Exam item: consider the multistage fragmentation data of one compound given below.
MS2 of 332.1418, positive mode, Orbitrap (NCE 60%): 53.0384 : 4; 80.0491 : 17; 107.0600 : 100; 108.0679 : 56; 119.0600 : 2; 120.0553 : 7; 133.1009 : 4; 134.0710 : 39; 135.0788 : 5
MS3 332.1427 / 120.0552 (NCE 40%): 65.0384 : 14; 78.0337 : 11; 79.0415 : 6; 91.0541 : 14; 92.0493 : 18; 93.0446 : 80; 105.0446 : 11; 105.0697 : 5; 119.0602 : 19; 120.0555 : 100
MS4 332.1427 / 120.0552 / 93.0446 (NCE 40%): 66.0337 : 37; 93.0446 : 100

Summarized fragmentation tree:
C17H22N3O2S+, minus C11H16O2S gives C6H6N3+, minus CHN gives C5H5N2+
ADDUCT	[M+H]+
FORMULA	C17H21N3O2S
SMILES	Cc1cc(C)c(C)c(S(=O)(=O)N2CCc3ncncc3C2)c1C
